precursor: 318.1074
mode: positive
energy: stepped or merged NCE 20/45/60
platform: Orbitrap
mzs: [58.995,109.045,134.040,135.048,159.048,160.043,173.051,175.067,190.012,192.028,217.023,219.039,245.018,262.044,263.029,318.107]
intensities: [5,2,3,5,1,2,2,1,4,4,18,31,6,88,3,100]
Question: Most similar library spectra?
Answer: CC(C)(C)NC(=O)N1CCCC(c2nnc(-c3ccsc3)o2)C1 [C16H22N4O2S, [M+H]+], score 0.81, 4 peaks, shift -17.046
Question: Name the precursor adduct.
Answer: [M+H]+
Question: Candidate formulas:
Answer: C16H16FN3OS (+1.0 ppm), C12H19ClF3NO3 (-1.4 ppm), C14H18F2NO3P (+2.8 ppm), C9H20ClN3O7 (+3.6 ppm), C14H21FNO2PS (-4.2 ppm); 23 CHNOPSFCl formulas within 5 ppm
Question: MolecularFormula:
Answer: C16H16FN3OS
Question: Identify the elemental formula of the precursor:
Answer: C16H17FN3OS+
Question: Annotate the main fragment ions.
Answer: 262.044 C12H9FN3OS+, 245.018 C12H6FN2OS+, 219.039 C11H8FN2S+, 217.023 C11H6FN2S+
Question: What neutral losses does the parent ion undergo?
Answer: C4H8 (butene) to 262.044
Question: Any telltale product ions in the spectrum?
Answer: 109.045 = fluorobenzyl
Question: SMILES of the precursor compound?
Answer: c1(-c2cn3c(C(=O)NC(C)(C)C)csc3n2)ccc(F)cc1
